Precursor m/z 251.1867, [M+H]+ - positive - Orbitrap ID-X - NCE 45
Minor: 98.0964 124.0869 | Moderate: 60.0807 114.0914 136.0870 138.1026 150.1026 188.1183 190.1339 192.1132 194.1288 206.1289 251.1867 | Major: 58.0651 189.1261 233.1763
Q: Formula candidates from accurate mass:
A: C13H22N4O (+0.2 ppm), C10H23FN4O2 (-4.3 ppm)
Q: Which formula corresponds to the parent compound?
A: C13H22N4O
Q: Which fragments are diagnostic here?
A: 58.0651 = dimethyliminium
Q: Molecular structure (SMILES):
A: c1c(CC)ncnc1N1CCC(O)(CN(C)C)C1
